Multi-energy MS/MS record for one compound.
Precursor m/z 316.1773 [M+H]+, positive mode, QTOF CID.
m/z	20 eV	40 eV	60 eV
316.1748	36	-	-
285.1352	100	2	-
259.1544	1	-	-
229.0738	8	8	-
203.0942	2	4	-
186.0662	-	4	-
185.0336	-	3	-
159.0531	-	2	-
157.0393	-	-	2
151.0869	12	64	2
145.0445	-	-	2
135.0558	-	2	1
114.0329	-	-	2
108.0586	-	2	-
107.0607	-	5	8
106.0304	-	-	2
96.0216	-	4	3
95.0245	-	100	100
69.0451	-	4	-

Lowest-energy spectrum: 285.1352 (C15H17N4O2+) on top. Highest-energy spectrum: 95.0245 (C4H3N2O+) on top.
Assign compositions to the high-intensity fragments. 285.1352 C15H17N4O2+; 151.0869 C8H11N2O+; 95.0245 C4H3N2O+
Based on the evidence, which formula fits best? C16H21N5O2
Compound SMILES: CNC(=O)Nc1ccc(NC(=O)c2cnn(CC(C)C)c2)cc1
